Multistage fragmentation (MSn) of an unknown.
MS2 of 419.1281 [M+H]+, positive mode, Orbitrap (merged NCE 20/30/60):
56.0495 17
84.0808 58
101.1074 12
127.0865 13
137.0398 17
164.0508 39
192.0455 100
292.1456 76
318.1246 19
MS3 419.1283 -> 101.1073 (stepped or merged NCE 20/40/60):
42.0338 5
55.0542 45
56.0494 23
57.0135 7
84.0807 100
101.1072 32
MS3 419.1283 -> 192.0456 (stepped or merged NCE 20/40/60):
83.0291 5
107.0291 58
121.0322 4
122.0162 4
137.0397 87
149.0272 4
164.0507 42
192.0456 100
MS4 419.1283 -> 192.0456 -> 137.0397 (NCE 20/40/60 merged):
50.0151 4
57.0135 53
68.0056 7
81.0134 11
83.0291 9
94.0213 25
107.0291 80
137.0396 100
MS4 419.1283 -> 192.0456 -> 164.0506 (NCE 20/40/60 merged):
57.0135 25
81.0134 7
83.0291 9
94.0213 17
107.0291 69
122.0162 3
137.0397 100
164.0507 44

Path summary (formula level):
C20H21ClFN4O3+ -(C15H8ClFN2O3)-> C5H13N2+
C20H21ClFN4O3+ -(C10H14ClN3O)-> C10H7FNO2+ -(C2HNO)-> C8H6FO+
C20H21ClFN4O3+ -(C10H14ClN3O)-> C10H7FNO2+ -(CO)-> C9H7FNO+
1. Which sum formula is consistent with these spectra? C20H20ClFN4O3
2. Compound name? N-[1-(4-chloro-1H-pyrrole-2-carbonyl)piperidin-4-yl]-7-fluoro-4-methoxy-1H-indole-2-carboxamide
3. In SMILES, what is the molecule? COc1ccc(F)c2[nH]c(C(=O)NC3CCN(C(=O)c4cc(Cl)c[nH]4)CC3)cc12
